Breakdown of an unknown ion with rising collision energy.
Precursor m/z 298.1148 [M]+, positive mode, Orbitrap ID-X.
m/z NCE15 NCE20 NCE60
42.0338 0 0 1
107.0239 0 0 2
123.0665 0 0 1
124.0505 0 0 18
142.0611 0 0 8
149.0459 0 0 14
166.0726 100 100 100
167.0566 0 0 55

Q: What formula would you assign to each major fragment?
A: 166.0726 C6H8N5O+; 149.0459 C6H5N4O+
Q: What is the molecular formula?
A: C11H16N5O5+
Q: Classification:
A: Purine nucleosides
Q: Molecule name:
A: 2-amino-9-[(2R,3R,4S,5R)-3,4-dihydroxy-5-(hydroxymethyl)oxolan-2-yl]-7-methyl-6-oxo-1H-purin-7-ium-1-ide
Q: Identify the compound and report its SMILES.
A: Cn1c[n+](C2OC(CO)C(O)C2O)c2[nH]c(N)nc(=O)c21
